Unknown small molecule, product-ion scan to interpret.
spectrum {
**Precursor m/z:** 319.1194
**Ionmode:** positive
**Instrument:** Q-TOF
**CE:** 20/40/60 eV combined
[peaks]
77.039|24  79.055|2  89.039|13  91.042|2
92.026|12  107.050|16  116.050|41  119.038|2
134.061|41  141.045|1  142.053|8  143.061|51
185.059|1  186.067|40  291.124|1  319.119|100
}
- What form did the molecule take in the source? [M+H]+
- Exact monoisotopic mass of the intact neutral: 318.1117
- Ion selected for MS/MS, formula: C18H15N4O2+
- Which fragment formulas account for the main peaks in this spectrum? 107.050 C7H7O+, 89.039 C7H5+, 77.039 C6H5+
- Peak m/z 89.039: C7H5+
- Loss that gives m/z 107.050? C11H8N4O
- Identify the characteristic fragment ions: 77.039 = phenyl
- What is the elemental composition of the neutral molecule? C18H14N4O2
- How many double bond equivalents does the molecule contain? 14
- List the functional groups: methoxy, benzene ring, pyrimidine
- Structural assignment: COc1ccc(-c2nn3cnc4c(C)cccc4c3nc2=O)cc1
- Compound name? 3-(4-methoxyphenyl)-8-methyl-2H-[1,2,4]triazino[2,3-c]quinazolin-2-one
